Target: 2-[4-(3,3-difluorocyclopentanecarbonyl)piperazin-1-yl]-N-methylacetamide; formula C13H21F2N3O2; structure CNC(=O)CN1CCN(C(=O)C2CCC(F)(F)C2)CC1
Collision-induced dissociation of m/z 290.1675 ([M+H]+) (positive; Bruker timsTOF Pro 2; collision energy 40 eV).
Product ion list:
70.066 6 C4H8N+
82.066 2 C5H8N+
84.069 4 C4H8N2+
85.046 52 C5H6F+
99.092 100 C5H11N2+
105.052 27 C5H7F2+
133.046 4 C6H7F2O+
156.083 13
158.130 13 C7H16N3O+
176.089 5 C8H12F2NO+
182.098 2
202.105 17 C10H14F2NO+
211.125 6
231.131 31 C11H17F2N2O+
CCS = 172.8
